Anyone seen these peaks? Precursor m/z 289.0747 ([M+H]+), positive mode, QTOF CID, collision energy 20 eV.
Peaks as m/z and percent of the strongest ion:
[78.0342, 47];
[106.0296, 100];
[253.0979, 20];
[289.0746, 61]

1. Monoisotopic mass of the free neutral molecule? 288.0666
2. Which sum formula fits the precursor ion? C15H14ClN2O2+
3. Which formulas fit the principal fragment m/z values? 253.0979 C15H13N2O2+; 106.0296 C6H4NO+; 78.0342 C5H4N+
4. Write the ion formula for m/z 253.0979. C15H13N2O2+
5. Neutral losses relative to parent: ClH (hydrogen chloride) to 253.0979
6. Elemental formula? C15H13ClN2O2
7. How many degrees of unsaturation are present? 10
8. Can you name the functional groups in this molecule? amide, benzene ring, pyridine, aryl chloride
9. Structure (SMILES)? CC1CN(C(=O)c2ccccn2)c2cc(Cl)ccc2O1
